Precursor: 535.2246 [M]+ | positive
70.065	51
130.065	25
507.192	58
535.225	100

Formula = C33H31N2O5+
Smiles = O=C(O)c1ccc(C(=O)O)c(C2=c3cc4c5c(c3Oc3c2cc2c6c3CCCN6CCC2)CCC[N+]=5CCC4)c1
Instrument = Orbitrap ID-X
Collision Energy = NCE 75
